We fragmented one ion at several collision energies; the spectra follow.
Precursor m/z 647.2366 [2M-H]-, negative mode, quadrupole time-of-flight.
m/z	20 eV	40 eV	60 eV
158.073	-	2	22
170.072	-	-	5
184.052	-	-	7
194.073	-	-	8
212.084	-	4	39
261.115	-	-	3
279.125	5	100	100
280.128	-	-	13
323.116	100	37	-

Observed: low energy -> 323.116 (C17H15N4O3-) base peak; high energy -> 279.125 (C16H15N4O-) base peak.
1. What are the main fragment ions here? 323.116 C17H15N4O3-; 279.125 C16H15N4O-; 212.084 C12H10N3O-; 158.073 C9H8N3-
2. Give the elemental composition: C17H16N4O3
3. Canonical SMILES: O=C(CCn1cccc1)Nc1cccc(-n2ccc(C(=O)O)n2)c1
